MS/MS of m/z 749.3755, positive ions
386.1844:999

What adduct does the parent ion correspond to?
[2M+Na]+
What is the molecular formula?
C22H25N3O2
Main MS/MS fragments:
386.1844 C22H25N3NaO2+
MS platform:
Bruker timsTOF Pro 2
Energy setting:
20 eV
CCS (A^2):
267.5
